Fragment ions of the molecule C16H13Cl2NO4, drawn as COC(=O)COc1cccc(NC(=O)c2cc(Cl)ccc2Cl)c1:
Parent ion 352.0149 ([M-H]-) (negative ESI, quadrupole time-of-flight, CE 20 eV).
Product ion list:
strong (>30%): 352.0147 [C16H12Cl2NO4-] 146.0247 [C8H4NO2-] 144.9617 [C6H3Cl2-]
medium (5-30%): 319.9894 [C15H8Cl2NO3-] 243.0094 178.0503 [C9H8NO3-] 174.0203 [C9H4NO3-]
weak (<5%): 206.0428
